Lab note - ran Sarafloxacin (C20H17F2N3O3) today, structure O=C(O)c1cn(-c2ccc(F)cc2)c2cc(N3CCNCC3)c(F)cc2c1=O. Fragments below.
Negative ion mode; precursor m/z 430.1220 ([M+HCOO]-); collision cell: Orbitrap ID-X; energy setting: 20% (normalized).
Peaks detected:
strong (>30%): 44.9976
medium (5-30%): 94.9800 340.1252
weak (<5%): 384.1151
